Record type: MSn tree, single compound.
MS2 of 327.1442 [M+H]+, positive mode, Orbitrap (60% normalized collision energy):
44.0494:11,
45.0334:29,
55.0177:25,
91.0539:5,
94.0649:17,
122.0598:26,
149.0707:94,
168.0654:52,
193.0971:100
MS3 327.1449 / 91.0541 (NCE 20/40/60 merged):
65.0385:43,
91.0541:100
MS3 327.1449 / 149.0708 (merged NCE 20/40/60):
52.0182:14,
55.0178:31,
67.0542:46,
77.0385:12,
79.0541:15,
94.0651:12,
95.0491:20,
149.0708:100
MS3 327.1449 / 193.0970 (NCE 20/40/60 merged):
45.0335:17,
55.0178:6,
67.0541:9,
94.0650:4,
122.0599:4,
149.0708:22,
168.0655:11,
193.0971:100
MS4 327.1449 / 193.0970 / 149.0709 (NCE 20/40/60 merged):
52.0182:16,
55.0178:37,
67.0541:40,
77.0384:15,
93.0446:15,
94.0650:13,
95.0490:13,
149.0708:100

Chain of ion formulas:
C17H19N4O3+, minus C9H10N2O2 gives C8H9N2O+
C17H19N4O3+, minus C7H6N2O gives C10H13N2O2+, minus C2H4O gives C8H9N2O+
FORMULA	C17H18N4O3
SMILES	O=C(NCCn1cc(-c2ccoc2)cn1)c1noc2c1CCCC2
